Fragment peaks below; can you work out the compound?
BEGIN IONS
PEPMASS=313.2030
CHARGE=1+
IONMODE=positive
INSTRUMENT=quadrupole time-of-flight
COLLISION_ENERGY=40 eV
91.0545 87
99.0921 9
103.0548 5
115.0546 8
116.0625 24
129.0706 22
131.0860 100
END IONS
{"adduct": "[M+H]+", "formula": "C18H24N4O", "smiles": "C1(c2nc(C)no2)CN(CC2CC2c2ccccc2)CCN1C"}
